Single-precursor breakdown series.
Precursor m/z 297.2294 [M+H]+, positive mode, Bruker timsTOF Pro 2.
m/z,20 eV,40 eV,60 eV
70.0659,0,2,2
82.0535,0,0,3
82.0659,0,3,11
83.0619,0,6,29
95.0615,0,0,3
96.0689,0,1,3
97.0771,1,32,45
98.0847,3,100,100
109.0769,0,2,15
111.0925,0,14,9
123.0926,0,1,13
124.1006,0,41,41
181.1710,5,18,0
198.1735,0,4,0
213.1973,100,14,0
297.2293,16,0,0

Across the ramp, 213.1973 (C12H25N2O+) is the base peak at the low end and 98.0847 (C5H10N2+) at the high end.
Fragments	213.1973 C12H25N2O+; 181.1710 C11H21N2+; 124.1006 C7H12N2+; 123.0926 C7H11N2+; 111.0925 C6H11N2+; 109.0769 C6H9N2+; 98.0847 C5H10N2+; 97.0771 C5H9N2+
Formula	C15H28N4O2
Smiles	CCC(C)C(CN1CCN(C)C(c2nc(C)no2)C1)OC
Name	4-(2-methoxy-3-methylpentyl)-1-methyl-2-(3-methyl-1,2,4-oxadiazol-5-yl)piperazine
